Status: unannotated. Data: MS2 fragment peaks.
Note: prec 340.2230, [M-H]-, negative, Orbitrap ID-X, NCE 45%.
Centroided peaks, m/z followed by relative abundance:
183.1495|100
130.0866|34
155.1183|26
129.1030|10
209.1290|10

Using [M-H]-, the arithmetic 340.2230 + 1.0073 gives 341.2303 Da for M.
Formula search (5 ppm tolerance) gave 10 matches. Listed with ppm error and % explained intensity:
C10H28FN9O3 +1.1 ppm, 100%
C17H31N3O4 -3.5 ppm, 100%
C13H27N9O2 +4.4 ppm, 100%
Coverage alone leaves C17H31N3O4 and C13H27N9O2 tied. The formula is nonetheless C17H31N3O4 (-3.5 ppm, RDBE 4).
Peak-by-peak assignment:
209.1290 C11H17N2O2-, loss of C6H13NO2
183.1495 C10H19N2O-, loss of C7H11NO3
155.1183 C8H15N2O-, loss of C9H15NO3
130.0866 C6H12NO2-, loss of C11H18N2O2
129.1030 C6H13N2O-, loss of C11H17NO3
Portions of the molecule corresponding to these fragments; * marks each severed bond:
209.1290 *C(=O)C1CCCN1C(=O)C(N)C(C)CC
183.1495 *C1CCCN1C(=O)C(N)C(C)CC
130.0866 *NC(C(=O)O)C(C)CC
129.1030 *N(*)C(=O)C(N)C(C)CC
Best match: diprotin A (C17H31N3O4), SMILES CCC(C)C(N)C(=O)N1CCCC1C(=O)NC(C(=O)O)C(C)CC
Natural-product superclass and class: Amino acids and Peptides / Small peptides / Dipeptides
Organisms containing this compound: Bacillus cereus
